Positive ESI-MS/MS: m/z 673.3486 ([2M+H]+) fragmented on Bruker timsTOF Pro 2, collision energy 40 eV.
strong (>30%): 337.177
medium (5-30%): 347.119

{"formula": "C18H20N6O", "fragments": "337.177 C18H21N6O+", "smiles": "C(=O)(c1ccc(-n2ccc(C)n2)cc1)N1CCn2c(CC)nnc2C1", "name": "1-(4-{3-ethyl-5H,6H,7H,8H-[1,2,4]triazolo[4,3-a]pyrazine-7-carbonyl}phenyl)-3-methyl-1H-pyrazole"}
